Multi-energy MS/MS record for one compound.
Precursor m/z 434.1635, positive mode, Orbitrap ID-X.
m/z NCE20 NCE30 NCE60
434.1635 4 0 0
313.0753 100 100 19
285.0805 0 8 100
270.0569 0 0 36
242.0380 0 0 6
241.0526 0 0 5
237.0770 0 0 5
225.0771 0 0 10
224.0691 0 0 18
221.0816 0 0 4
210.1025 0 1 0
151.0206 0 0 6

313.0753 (C15H13N4O2S+) rules the low-energy spectrum, and 285.0805 (C14H13N4OS+) rules the high-energy one.
ADDUCT: [M+H]+
FRAGMENTS: 313.0753 C15H13N4O2S+, 285.0805 C14H13N4OS+, 225.0771 C12H9N4O+
FORMULA: C23H23N5O2S
SMILES: COc1ccccc1-n1ncc2c(C)nnc(SCC(=O)Nc3cccc(C)c3C)c21
